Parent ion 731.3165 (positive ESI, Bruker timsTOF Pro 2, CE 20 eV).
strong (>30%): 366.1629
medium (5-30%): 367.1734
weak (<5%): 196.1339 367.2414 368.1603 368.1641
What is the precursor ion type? [2M+H]+. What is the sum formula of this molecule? C21H20FN3O2.
